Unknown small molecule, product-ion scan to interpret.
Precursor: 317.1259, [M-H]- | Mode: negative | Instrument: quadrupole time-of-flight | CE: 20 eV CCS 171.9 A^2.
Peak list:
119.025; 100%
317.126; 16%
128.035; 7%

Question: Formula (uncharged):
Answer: C15H18N4O4
Question: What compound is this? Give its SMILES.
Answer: N#Cc1ccc(OC2CCN(C(=O)NCCCC(=O)O)C2)nc1
